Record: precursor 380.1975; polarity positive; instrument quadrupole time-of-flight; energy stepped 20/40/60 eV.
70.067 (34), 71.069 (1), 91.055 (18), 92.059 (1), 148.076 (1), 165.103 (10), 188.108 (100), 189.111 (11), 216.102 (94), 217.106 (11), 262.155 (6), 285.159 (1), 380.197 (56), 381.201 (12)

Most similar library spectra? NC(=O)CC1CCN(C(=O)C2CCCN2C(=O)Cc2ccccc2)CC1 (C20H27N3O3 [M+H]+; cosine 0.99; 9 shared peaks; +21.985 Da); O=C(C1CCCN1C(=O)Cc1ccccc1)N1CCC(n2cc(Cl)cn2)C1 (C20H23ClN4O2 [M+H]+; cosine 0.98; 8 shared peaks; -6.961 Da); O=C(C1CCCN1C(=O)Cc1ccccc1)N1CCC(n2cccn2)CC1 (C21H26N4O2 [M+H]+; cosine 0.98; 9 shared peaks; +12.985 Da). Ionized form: [M+H]+. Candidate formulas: C22H25N3O3 (+1.7 ppm), C12H26FN9O2S (-3.2 ppm), C14H29N5O5S (+3.4 ppm), C13H30N7O2PS (-4.5 ppm), C17H34ClN3S2 (+5.2 ppm); 59 CHNOPSFCl formulas within 10 ppm. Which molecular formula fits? C22H25N3O3. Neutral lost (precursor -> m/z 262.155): C8H6O. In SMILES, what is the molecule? O=C(C1CCCN1C(=O)Cc1ccccc1)N1CCC(Oc2ccccn2)C1.
